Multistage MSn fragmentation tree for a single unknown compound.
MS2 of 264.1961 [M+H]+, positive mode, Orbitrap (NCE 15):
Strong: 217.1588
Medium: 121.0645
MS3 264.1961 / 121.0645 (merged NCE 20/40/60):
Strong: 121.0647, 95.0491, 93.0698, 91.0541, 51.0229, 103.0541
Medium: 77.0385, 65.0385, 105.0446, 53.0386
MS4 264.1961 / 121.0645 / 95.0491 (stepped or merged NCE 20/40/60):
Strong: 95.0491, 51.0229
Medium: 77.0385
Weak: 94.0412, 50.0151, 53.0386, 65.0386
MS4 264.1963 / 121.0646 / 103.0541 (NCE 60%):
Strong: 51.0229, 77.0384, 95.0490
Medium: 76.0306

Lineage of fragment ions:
C16H26NO2+, minus C8H17NO gives C8H9O+, minus C2H2 gives C6H7O+
C16H26NO2+, minus C8H17NO gives C8H9O+, minus H2O gives C8H7+
Q: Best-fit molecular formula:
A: C16H25NO2
Q: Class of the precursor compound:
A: Benzenoids > Phenol ethers
Q: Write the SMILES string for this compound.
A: NCCC(O)c1cccc(OCC2CCCCC2)c1
Q: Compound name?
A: Emixustat
